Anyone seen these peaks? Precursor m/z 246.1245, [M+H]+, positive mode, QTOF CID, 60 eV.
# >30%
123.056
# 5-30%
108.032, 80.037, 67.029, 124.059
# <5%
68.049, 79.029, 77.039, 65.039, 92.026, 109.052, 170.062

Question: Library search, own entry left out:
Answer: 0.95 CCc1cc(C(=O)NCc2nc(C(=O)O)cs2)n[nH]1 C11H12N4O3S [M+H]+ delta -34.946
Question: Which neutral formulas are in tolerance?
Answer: C8H18F3N3S (-0.5 ppm), C10H16FN3O3 (-1.4 ppm), C13H15N3O2 (+3.3 ppm), C10H19ClF3N (+5.8 ppm), C8H15F4N3O (+8.6 ppm); 10 CHNOPSFCl formulas within 10 ppm
Question: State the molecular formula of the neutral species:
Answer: C13H15N3O2
Question: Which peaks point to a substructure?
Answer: 77.039 = phenyl
Question: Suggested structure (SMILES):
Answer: CCc1cc(C(=O)Nc2ccccc2OC)[nH]n1
